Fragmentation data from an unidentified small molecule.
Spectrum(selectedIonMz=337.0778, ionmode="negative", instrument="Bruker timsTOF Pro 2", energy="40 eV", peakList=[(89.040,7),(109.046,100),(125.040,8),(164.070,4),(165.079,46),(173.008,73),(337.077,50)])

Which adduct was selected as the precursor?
[M-H]-
So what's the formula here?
C14H15FN4O3S
In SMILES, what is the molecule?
CN1CCn2nc(NS(=O)(=O)c3ccc(C)c(F)c3)cc2C1=O
